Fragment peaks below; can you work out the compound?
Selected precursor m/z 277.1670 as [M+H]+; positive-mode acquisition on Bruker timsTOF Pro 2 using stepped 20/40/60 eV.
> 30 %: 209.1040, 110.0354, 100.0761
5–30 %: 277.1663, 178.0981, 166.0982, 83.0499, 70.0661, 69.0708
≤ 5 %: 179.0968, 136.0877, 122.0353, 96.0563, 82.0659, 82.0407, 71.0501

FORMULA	C14H20N4O2
SMILES	N(C(=O)NC1C2COCC21)c1cnn(C(C)C2CC2)c1
